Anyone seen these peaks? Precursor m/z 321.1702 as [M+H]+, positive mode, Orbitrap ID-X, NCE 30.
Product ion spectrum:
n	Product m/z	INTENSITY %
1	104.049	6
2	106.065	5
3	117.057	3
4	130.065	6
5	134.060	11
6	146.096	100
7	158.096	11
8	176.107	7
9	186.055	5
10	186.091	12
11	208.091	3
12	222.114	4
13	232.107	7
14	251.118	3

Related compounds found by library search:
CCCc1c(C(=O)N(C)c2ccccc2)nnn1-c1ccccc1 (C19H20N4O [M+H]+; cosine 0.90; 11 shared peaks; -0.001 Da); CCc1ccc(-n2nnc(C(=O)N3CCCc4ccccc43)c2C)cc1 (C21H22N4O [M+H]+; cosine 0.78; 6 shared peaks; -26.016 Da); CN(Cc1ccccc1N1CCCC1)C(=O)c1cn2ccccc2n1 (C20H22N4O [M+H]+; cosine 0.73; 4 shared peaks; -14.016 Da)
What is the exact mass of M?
320.1637
Based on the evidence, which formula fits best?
C19H20N4O
Substructure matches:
amide; aniline nitrogen; benzene ring; imidazole
Best-matching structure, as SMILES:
c1cc(C(=O)Nc2ccc(Cn3ccnc3)cc2)ccc1N(C)C
